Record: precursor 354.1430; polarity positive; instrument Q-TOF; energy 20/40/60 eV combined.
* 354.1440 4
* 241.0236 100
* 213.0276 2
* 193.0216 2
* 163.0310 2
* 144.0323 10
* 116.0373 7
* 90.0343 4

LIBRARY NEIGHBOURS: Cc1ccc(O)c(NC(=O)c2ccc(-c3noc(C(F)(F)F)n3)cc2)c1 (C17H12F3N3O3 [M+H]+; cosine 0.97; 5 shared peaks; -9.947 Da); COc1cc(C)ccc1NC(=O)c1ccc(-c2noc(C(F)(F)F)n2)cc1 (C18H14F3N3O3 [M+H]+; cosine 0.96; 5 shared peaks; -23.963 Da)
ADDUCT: [M+H]+
CANDIDATE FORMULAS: C18H22F2NO2P (+0.3 ppm), C13H24ClN3O6 (+1.0 ppm), C17H18F3N3O2 (+1.7 ppm), C14H25ClFN3O2S (+4.9 ppm), C14H19N5O6 (+6.2 ppm); 70 CHNOPSFCl formulas within 10 ppm
FORMULA: C17H18F3N3O2
SMILES: CC(C)CN(C(=O)c1ccc(-c2noc(C(F)(F)F)n2)cc1)C1CC1
